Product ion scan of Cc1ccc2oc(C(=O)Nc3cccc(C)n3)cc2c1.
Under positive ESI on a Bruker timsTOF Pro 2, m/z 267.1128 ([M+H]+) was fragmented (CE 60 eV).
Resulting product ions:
moz = { 65.0386, 77.0386, 92.0496, 102.0462, 103.0545, 159.0449 };
I = { 12, 57, 24, 6, 100, 17 };
assignment = ["", "C6H5+", "C6H6N+", "C8H6+", "C8H7+", "C10H7O2+"]
